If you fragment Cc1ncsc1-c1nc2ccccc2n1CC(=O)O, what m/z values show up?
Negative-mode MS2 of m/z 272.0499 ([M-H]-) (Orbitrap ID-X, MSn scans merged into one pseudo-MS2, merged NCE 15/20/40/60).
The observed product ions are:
m/e: 70.996 117.046 154.053 155.061 167.061 186.025 201.049 228.060
norm. int.: 62 70 66 246 152 144 1000 361
